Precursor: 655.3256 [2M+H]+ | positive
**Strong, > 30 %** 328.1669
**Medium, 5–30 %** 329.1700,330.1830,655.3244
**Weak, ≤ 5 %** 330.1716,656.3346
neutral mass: 327.1583
formula: C18H21N3O3
precursor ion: C36H43N6O6+
fragments: 328.1669 C18H22N3O3+
instrument: Bruker timsTOF Pro 2
collision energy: 20 eV
ccs: 241.7
